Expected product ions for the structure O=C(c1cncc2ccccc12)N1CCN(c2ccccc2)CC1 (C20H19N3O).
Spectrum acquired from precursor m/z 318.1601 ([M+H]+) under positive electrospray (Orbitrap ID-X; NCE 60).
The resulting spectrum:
118.0650 : 5 <C8H8N+>, 128.0493 : 9 <C9H6N+>, 129.0571 : 3 <C9H7N+>, 130.0650 : 12 <C9H8N+>, 146.0599 : 100 <C9H8NO+>, 156.0443 : 30 <C10H6NO+>, 158.0600 : 8 <C10H8NO+>
